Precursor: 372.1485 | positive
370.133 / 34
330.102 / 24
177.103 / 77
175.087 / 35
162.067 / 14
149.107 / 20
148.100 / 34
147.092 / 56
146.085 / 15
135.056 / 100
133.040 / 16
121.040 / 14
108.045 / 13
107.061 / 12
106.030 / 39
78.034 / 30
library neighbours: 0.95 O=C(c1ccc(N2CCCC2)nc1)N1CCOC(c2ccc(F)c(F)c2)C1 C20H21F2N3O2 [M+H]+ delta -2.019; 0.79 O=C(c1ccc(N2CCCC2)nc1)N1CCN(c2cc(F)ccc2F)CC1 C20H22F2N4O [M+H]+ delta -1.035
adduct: [M+H]+
neutral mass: 371.1401
formula: C20H22ClN3O2
fragments: 330.102 C17H17ClN3O2+, 177.103 C10H13N2O+, 175.087 C10H11N2O+, 148.100 C9H12N2+, 147.092 C9H11N2+, 135.056 C7H7N2O+, 106.030 C6H4NO+, 78.034 C5H4N+
smiles: C1COC(c2ccc(Cl)cc2)CN1C(=O)c1ccc(N2CCCC2)nc1
name: 2-(4-chlorophenyl)-4-[6-(pyrrolidin-1-yl)pyridine-3-carbonyl]morpholine
instrument: Bruker timsTOF Pro 2
collision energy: 60 eV
ccs: 191.6
